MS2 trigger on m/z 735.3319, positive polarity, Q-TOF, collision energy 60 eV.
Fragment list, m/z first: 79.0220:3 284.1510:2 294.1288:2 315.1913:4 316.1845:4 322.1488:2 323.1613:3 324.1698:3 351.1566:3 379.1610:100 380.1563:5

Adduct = [2M+Na]+
Formula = C16H20N8O2
Smiles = CC(C)(C)C(CNC(=O)c1c[nH]nn1)NC(=O)c1cnc2cccnn12
Name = N-{3,3-dimethyl-1-[(1H-1,2,3-triazol-4-yl)formamido]butan-2-yl}imidazo[1,2-b]pyridazine-3-carboxamide
